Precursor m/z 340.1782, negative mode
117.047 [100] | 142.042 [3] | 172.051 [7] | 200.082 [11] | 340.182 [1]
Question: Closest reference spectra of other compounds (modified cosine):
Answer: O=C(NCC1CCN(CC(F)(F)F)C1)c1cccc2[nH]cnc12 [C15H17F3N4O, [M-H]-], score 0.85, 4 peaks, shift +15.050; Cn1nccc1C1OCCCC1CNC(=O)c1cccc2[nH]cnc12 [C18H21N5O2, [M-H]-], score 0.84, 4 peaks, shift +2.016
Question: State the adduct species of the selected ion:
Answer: [M-H]-
Question: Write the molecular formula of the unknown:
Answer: C18H23N5O2
Question: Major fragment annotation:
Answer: 200.082 C11H10N3O-, 172.051 C9H6N3O-, 117.047 C7H5N2-
Question: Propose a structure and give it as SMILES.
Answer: CN1CCCC1C(=O)NCC1CN(C(=O)c2n[nH]c3ccccc23)C1
Question: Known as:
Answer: (2S)-N-{[1-(1H-indazole-3-carbonyl)azetidin-3-yl]methyl}-1-methylpyrrolidine-2-carboxamide
Question: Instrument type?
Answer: Bruker timsTOF Pro 2
Question: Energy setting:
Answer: 40 eV
Question: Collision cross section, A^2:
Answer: 179.3
